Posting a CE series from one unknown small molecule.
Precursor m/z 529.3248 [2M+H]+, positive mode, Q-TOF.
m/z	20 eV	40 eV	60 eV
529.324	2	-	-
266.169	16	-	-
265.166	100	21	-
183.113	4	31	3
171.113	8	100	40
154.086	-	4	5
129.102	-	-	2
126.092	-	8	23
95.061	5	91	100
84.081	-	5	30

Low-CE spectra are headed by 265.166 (C13H21N4O2+); high-CE spectra are headed by 95.061 (C5H7N2+).
Formula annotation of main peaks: 265.166 C13H21N4O2+; 183.113 C9H15N2O2+; 171.113 C8H15N2O2+; 126.092 C7H12NO+; 95.061 C5H7N2+; 84.081 C5H10N+
Provide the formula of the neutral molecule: C13H20N4O2
Resolved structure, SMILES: CC(=O)N1CCC(C)(C(=O)NCc2c[nH]nc2C)C1
